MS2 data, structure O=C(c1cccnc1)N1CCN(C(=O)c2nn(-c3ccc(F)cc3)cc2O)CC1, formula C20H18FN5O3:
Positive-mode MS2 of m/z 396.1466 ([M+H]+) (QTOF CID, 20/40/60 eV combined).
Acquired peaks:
205.0421|100 = C10H6FN2O2+, 396.1477|71 = C20H19FN5O3+
122.0407|17, 106.0293|14
192.1141|8, 95.0295|6 = C6H4F+
78.0343|6 = C5H4N+, 108.0448|3 = C6H6NO+
Collision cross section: 193.3
